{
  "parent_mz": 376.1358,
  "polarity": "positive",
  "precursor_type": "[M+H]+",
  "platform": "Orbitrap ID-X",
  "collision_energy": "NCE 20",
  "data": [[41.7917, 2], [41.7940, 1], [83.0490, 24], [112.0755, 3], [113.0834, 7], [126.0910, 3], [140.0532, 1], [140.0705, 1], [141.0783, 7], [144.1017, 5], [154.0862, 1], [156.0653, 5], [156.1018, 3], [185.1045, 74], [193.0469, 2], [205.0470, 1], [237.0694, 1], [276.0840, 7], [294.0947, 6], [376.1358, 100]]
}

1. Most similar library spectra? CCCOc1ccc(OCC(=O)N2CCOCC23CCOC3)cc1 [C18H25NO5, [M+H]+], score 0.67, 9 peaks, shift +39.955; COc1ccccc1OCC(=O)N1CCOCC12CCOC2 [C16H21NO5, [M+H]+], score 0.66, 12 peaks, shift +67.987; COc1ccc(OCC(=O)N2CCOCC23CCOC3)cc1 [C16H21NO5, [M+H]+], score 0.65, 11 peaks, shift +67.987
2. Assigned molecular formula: C17H20F3NO5
3. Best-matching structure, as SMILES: O=C(COc1ccccc1OCC(F)(F)F)N1CCOCC12CCOC2
